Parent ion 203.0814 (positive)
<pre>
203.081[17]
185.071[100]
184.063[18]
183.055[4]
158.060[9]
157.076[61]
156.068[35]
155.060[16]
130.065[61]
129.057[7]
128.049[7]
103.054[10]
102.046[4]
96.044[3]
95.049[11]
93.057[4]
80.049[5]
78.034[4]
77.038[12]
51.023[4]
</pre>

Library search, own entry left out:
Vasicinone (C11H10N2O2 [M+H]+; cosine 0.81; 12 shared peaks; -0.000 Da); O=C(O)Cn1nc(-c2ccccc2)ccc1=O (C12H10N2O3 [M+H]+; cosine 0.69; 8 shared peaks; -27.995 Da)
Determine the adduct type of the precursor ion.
[M+H]+
Formula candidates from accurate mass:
C11H10N2O2 (-0.5 ppm), C8H14ClF3 (+2.5 ppm), C6H11ClN6 (+3.7 ppm)
Neutral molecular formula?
C11H10N2O2
Identify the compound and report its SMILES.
C(=O)(O)c1cccn1Cc1ccncc1
MS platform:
Orbitrap ID-X, MSn scans merged into one pseudo-MS2
CE:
NCE 20/30/40/60 merged
